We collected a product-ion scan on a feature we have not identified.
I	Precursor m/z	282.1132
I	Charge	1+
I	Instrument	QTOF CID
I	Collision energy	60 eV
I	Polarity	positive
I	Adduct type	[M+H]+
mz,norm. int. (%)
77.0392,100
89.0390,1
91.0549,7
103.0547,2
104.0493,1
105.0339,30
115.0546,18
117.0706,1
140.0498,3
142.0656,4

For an [M+H]+ ion, the uncharged species has mass 282.1132 - 1.0073 = 281.1059 Da.
We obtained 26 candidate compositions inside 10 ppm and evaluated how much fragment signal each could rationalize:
C10H15N7OS +0.2 ppm, 100%
C17H15NO3 +2.6 ppm, 100%
C15H12FN5 -6.2 ppm, 100%
C11H16N5O2P +6.3 ppm, 100%
Peak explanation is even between C17H15NO3 and C15H12FN5. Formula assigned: C17H15NO3 (+2.6 ppm, RDBE 11).
Annotated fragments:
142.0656 C10H8N+, loss of C7H8O3
115.0546 C9H7+, loss of C8H9NO3
105.0339 C7H5O+, loss of C10H11NO2; benzoyl
91.0549 C7H7+, loss of C10H9NO3; benzyl/tropylium
77.0392 C6H5+, loss of C11H11NO3; phenyl
Product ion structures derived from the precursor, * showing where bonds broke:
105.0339 *C(=O)c1ccccc1
77.0392 *c1ccccc1
Thus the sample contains 2-benzoyl-1,2,3,4-tetrahydroisoquinoline-7-carboxylic acid (C17H15NO3), drawn as O=C(O)c1ccc2c(c1)CN(C(=O)c1ccccc1)CC2.
